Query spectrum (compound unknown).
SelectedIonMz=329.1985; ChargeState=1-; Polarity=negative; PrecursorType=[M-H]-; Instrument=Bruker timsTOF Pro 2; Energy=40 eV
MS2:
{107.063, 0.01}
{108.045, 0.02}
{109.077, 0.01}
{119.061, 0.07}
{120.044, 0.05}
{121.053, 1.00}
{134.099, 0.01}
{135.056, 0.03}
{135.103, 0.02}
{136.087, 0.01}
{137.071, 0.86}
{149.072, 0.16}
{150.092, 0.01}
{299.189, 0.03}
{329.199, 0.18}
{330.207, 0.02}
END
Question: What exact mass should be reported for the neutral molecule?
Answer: 330.2056
Question: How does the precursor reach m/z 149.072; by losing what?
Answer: C10H16N2O
Question: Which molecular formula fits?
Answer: C18H26N4O2
Question: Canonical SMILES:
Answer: Cc1ccc(O)c(CN2CC(CO)C(c3cnn(C(C)C)c3)C2)n1
Question: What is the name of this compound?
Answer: 2-{[(3S,4R)-3-(hydroxymethyl)-4-[1-(propan-2-yl)-1H-pyrazol-4-yl]pyrrolidin-1-yl]methyl}-6-methylpyridin-3-ol
